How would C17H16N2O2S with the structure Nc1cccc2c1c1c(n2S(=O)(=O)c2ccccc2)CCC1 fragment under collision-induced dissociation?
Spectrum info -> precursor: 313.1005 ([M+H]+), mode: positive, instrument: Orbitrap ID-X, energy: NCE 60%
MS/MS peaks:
mz,intensity,formula
172.099,45,C11H12N2+
171.091,100,C11H11N2+
161.071,3,
157.076,8,C10H9N2+
156.081,3,C11H10N+
156.068,3,C10H8N2+
155.073,5,C11H9N+
154.065,7,C11H8N+
145.076,8,C9H9N2+
144.081,4,
144.068,4,C9H8N2+
143.060,9,C9H7N2+
95.049,5,
77.038,2,C6H5+
